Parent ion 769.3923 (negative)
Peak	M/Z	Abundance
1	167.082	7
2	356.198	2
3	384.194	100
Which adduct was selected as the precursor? [2M-H]-
Proposed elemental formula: C21H27N3O4
Which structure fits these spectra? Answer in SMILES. O=C(C(c1ccccc1)N1CCC(O)CC1)N1CCC(c2cc(O)no2)CC1
Compound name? 1-[4-(3-hydroxy-1,2-oxazol-5-yl)piperidin-1-yl]-2-(4-hydroxypiperidin-1-yl)-2-phenylethan-1-one
Which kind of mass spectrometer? Bruker timsTOF Pro 2
Energy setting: 40 eV
CCS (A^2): 278.7
